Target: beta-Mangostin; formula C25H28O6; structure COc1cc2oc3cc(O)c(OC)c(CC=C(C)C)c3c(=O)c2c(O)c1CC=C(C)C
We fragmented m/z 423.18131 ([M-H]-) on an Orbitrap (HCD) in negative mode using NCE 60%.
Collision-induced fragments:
Product m/z | Intensity | label
:--- | :--- | :---
283.02356 | 147 | C15H7O6-
295.02338 | 763 | 
307.02335 | 1000 | 
333.07541 | 143 | C20H13O5-
353.10184 | 165 | C20H17O6-
365.10086 | 215 | 
375.12210 | 122 | C23H19O5-
393.13315 | 133 | C23H21O6-
